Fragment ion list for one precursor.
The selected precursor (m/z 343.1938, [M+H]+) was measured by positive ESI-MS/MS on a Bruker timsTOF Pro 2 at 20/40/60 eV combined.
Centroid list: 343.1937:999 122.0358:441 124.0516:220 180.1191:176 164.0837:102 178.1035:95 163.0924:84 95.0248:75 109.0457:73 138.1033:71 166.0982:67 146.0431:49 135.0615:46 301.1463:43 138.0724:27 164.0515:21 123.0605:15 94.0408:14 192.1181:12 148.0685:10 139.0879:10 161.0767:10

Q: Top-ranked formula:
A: C19H23FN4O
Q: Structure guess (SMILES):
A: CC1CNc2c(C(=O)N3CC(c4ccc(F)cc4)CC3C)cnn2C1
